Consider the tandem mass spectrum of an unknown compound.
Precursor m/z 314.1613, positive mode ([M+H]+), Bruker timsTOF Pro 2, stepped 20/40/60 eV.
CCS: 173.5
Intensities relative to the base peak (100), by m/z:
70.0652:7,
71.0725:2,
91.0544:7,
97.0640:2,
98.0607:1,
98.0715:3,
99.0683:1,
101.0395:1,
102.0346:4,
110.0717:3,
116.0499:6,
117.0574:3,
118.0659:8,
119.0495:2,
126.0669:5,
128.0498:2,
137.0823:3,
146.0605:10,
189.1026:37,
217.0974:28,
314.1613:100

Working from [M+H]+: M = 314.1613 - 1.0073 = 313.1540 Da.
formula_candidates=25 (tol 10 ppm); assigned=C16H19N5O2; error=+0.5 ppm; rdbe=10
Annotated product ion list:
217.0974 C12H13N2O2+, loss of C4H7N3
189.1026 C11H13N2O+, loss of C5H7N3O
146.0605 C9H8NO+, loss of C7H12N4O
126.0669 C5H8N3O+, loss of C11H12N2O
118.0659 C8H8N+, loss of C8H12N4O2
116.0499 C8H6N+, loss of C8H14N4O2
102.0346 C7H4N+, loss of C9H16N4O2
91.0544 C7H7+, loss of C9H13N5O2
70.0652 C4H8N+, loss of C12H12N4O2
These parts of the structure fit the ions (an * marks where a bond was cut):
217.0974 *CN(CCO*)CCOc1cccc(C#N)c1
146.0605 *CCOc1cccc(C#N)c1
102.0346 *c1cccc(C#N)c1
Formula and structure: C16H19N5O2; Cc1n[nH]c(C2CN(CCOc3cccc(C#N)c3)CCO2)n1
